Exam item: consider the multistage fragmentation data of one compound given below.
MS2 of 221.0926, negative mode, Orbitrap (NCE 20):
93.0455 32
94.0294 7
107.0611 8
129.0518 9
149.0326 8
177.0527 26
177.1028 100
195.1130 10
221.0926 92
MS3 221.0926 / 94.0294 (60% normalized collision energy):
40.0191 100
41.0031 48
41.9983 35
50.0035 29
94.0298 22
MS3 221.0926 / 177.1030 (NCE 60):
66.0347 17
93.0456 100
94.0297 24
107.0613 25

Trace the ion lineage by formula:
C11H13N2O3-, minus C6H9NO2 gives C5H4NO-
C11H13N2O3-, minus CO2 gives C10H13N2O-
Precursor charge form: [M-H]-
Q: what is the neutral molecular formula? C11H14N2O3
Report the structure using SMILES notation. O=C(O)c1ccnc(N2CCCC2CO)c1
